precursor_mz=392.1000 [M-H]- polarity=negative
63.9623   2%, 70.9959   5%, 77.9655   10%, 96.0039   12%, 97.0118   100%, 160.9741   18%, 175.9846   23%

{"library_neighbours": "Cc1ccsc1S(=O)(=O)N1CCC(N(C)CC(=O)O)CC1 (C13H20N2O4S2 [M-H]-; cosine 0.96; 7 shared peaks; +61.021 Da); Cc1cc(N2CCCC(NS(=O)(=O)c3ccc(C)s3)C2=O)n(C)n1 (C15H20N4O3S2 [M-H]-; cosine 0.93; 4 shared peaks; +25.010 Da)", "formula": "C19H23NO4S2", "fragments": "175.9846 C5H6NO2S2-; 160.9741 C5H5O2S2-; 97.0118 C5H5S-; 96.0039 C5H4S-; 77.9655 NO2S-", "groups": "carboxylic acid, sulfonamide, benzene ring, piperidine, thiophene", "smiles": "Cc1ccsc1S(=O)(=O)N1CCC(C(CC(=O)O)c2ccccc2)CC1", "instrument": "Bruker timsTOF Pro 2", "collision_energy": "60 eV", "ccs": "189.3"}
